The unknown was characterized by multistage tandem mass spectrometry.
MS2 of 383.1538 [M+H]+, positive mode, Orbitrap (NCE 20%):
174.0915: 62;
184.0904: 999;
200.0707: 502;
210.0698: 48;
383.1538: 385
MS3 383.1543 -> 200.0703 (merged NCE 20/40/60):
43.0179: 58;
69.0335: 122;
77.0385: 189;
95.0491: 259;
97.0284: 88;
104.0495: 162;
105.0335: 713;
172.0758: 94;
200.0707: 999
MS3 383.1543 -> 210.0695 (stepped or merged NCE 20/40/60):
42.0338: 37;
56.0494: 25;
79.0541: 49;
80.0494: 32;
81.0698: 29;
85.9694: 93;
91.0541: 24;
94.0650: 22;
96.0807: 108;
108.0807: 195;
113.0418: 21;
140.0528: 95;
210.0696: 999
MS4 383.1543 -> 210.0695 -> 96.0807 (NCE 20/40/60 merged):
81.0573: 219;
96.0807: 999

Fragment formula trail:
C20H23N4O2S+ -(C8H13N3S)-> C12H10NO2+
C20H23N4O2S+ -(C11H11NO)-> C9H12N3OS+
{"formula": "C20H22N4O2S", "smiles": "c1(NC(=O)Cc2nc(-c3ccccc3)oc2C)ncc(C2CCNCC2)s1"}
